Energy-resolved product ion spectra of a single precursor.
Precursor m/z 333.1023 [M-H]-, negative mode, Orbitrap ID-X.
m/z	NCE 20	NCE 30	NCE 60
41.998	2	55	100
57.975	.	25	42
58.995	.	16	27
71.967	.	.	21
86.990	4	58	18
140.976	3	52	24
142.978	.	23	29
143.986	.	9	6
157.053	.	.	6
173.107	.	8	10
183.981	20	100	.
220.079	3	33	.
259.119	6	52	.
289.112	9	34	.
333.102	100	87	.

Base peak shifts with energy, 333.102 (C15H17N4O3S-) first, then 41.998 (CNO-) at the top of the ramp.
{"fragments": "289.112 C14H17N4OS-; 220.079 C12H14NOS-; 183.981 C5H2N3O3S-; 142.978 C3HN3O2S-; 140.976 C4HN2O2S-; 71.967 C2OS-; 58.995 C2H3S-; 57.975 CNS-", "formula": "C15H18N4O3S", "smiles": "CCCCc1ccc(NC(=O)CSc2n[nH]c(=O)[nH]c2=O)cc1"}
